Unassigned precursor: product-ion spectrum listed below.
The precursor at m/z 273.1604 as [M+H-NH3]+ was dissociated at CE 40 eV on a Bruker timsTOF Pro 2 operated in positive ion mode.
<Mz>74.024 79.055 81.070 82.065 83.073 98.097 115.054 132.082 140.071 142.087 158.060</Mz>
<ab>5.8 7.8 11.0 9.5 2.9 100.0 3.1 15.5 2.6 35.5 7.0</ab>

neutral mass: 289.1790
formula: C16H23N3O2
name: N-[(1R,2R)-1-amino-2,3-dihydro-1H-inden-2-yl]-4-hydroxy-4-methylpiperidine-1-carboxamide
smiles: CC1(O)CCN(C(=O)NC2Cc3ccccc3C2N)CC1
